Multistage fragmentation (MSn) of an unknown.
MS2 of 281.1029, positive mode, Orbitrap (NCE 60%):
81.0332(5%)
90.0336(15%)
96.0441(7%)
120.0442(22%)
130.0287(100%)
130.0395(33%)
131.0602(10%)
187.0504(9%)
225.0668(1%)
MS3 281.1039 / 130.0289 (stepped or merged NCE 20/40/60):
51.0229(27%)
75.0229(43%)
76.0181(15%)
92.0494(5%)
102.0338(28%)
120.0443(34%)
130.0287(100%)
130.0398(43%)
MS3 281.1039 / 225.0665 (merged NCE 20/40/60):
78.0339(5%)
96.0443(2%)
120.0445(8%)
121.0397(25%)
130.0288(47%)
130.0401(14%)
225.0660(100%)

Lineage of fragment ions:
C15H13N4O2+, minus C7H9N3O gives C8H4NO+
C15H13N4O2+, minus C2H4N2 gives C13H9N2O2+
Question: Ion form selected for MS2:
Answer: [M+H]+
Question: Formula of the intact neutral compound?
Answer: C15H12N4O2
Question: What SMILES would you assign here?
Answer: c1(C(=O)Nc2ccncc2)ccccc1-c1nc(C)no1
